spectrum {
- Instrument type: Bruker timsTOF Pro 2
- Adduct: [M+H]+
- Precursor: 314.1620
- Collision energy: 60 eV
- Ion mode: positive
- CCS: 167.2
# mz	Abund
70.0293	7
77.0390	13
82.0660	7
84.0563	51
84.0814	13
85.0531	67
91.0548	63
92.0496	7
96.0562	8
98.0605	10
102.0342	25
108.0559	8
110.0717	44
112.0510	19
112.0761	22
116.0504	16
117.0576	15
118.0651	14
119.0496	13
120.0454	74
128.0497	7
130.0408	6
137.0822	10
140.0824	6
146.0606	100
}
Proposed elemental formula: C16H19N5O2
Annotated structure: Cn1cnnc1C1CN(CCOc2ccccc2C#N)CCO1
Structure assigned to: 2-{2-[2-(4-methyl-4H-1,2,4-triazol-3-yl)morpholin-4-yl]ethoxy}benzonitrile
